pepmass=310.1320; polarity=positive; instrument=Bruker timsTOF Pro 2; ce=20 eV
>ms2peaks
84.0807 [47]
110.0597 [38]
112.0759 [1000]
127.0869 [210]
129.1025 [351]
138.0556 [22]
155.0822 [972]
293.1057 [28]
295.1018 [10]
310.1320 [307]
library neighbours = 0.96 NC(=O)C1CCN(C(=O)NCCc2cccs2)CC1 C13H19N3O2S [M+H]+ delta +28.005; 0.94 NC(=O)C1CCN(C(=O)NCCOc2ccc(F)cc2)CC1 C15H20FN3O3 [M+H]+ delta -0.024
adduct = [M+H]+
formula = C15H20ClN3O2
fragments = 155.0822 C7H11N2O2+, 129.1025 C6H13N2O+, 127.0869 C6H11N2O+, 112.0759 C6H10NO+, 84.0807 C5H10N+
smiles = NC(=O)C1CCN(C(=O)NCCc2ccccc2Cl)CC1
